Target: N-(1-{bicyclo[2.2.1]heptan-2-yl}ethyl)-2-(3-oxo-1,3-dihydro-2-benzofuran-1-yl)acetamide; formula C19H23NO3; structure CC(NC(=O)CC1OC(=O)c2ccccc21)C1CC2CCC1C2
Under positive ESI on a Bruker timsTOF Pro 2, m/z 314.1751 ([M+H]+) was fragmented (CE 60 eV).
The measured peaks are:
small peaks, <5%: 129.034
mid-size peaks, 5-30%: 105.034
big peaks, >30%: 77.040, 79.055, 81.071, 103.055, 131.050, 133.029
Ion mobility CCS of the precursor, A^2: 180.1
